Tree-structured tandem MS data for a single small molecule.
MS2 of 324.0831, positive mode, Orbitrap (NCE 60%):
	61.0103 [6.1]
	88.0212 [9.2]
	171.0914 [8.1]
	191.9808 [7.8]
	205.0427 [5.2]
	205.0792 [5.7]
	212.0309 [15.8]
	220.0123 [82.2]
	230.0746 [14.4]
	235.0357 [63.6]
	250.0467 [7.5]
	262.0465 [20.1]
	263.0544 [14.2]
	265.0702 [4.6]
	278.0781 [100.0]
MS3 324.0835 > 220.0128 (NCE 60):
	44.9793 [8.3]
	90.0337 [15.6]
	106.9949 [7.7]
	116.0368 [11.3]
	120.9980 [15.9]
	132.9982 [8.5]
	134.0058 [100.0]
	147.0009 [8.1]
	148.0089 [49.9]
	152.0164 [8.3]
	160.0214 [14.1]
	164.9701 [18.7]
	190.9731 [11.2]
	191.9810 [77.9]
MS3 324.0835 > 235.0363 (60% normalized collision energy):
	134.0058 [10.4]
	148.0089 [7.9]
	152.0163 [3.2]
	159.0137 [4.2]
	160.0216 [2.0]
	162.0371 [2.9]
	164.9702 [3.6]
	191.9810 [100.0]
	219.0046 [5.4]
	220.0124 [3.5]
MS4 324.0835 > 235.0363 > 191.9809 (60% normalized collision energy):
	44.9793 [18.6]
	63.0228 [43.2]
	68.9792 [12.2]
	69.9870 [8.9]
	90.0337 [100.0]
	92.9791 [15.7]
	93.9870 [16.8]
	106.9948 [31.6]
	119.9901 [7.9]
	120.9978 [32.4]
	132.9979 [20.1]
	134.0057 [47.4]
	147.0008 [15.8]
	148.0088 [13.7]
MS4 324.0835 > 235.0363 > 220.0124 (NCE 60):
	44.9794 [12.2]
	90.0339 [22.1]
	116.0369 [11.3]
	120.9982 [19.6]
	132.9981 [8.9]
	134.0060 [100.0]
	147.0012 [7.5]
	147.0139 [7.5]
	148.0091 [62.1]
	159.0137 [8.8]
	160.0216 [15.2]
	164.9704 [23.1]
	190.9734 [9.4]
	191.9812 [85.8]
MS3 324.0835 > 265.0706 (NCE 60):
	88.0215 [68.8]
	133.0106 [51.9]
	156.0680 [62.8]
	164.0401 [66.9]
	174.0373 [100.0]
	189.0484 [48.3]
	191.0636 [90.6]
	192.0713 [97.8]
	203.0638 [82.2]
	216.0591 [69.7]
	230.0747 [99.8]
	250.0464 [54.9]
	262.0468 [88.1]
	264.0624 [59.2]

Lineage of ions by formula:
C14H18N3O2S2+ -(C3H7NO2)-> C11H11N2S2+ -(C3H7)-> C8H4N2S2+
C14H18N3O2S2+ -(C3H7NO2)-> C11H11N2S2+ -(CH3)-> C10H8N2S2+
Question: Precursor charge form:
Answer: [M+H]+
Question: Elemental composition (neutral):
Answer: C14H17N3O2S2
Question: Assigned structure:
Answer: CSc1nc(N(C)CC(=O)O)c2c3c(sc2n1)CCCC3
